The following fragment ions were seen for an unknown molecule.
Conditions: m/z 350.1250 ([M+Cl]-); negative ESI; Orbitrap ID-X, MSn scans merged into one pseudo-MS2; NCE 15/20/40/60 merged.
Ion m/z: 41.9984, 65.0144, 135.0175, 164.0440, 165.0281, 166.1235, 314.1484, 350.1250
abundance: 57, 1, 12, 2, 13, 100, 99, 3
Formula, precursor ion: C15H20ClF3N3O-. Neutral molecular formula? C15H20F3N3O. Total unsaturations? 6. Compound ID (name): 2-cyclohexyl-N-{[4-(trifluoromethyl)-1H-imidazol-2-yl]methyl}cyclopropane-1-carboxamide. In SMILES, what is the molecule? O=C(NCc1ncc(C(F)(F)F)[nH]1)C1CC1C1CCCCC1.
